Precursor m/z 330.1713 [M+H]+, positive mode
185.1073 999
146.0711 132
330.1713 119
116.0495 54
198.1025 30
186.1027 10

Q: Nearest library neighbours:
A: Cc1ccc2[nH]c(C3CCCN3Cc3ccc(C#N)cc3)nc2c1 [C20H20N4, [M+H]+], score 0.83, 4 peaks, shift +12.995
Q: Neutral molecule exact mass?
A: 329.1640
Q: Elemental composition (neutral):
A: C20H19N5
Q: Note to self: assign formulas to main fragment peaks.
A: 198.1025 C12H12N3+; 185.1073 C12H13N2+; 146.0711 C8H8N3+; 116.0495 C8H6N+
Q: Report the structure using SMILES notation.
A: N#Cc1ccc(CN2CCCC2c2nc(-c3ccccc3)n[nH]2)cc1
Q: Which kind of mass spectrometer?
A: Orbitrap ID-X
Q: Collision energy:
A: NCE 30%
